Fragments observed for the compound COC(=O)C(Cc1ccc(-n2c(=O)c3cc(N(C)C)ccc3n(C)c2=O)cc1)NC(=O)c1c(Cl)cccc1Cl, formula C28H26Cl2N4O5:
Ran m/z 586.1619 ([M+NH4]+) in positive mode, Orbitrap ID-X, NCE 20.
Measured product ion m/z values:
abundant, over 30% | 569.1359 [C28H27Cl2N4O5+] / 509.1153 [C26H23Cl2N4O3+] / 172.9549 [C7H3Cl2O+]
